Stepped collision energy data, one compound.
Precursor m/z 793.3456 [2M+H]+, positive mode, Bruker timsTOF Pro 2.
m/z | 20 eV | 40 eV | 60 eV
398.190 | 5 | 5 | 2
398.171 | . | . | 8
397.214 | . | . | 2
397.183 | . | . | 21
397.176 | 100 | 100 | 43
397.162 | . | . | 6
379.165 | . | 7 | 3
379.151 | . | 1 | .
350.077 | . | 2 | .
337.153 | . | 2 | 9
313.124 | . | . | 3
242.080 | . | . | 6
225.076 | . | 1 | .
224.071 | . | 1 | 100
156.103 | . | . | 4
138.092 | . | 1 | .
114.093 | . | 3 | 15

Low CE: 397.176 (C22H25N2O5+) most intense. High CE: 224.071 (C14H10NO2+) most intense.
{"formula": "C22H24N2O5", "smiles": "O=C(O)CCN(CC1CCCO1)C(=O)c1ccc(C(=O)Nc2ccccc2)cc1"}
